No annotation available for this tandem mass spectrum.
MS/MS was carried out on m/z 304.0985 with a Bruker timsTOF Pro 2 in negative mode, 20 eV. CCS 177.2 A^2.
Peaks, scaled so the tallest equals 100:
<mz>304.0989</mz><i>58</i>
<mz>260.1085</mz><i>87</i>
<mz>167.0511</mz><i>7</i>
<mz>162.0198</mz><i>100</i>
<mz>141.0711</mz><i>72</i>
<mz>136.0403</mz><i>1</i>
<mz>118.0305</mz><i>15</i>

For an [M-H]- ion, the uncharged species has mass 304.0985 + 1.0073 = 305.1058 Da.
A 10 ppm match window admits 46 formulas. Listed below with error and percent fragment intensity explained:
C16H16FNO4 -1.8 ppm, 100%
C19H15NO3 +1.9 ppm, 100%
C9H13F2N7O3 +3.2 ppm, 100%
C13H16N5O2P +5.3 ppm, 100%
C12H12FN7O2 +7.0 ppm, 100%
Tie-break: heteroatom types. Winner C19H15NO3 (+1.9 ppm, RDBE 13); runner-up C16H16FNO4 needs more element kinds.
Explaining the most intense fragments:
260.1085 C18H14NO-, loss of carbon dioxide (CO2)
167.0511 C12H7O-, loss of C7H7NO2
162.0198 C8H4NO3-, loss of C11H10
141.0711 C11H9-, loss of C8H5NO3
118.0305 C7H4NO-, loss of C12H10O2
Fragment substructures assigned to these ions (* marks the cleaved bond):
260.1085 *c1ccc(NC(=O)Cc2cccc3ccccc23)cc1
167.0511 *C(=O)Cc1cccc2ccccc12
162.0198 *C(=O)Nc1ccc(C(=O)O)cc1
141.0711 *Cc1cccc2ccccc12
What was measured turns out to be O=C(Cc1cccc2ccccc12)Nc1ccc(C(=O)O)cc1, i.e. C19H15NO3.
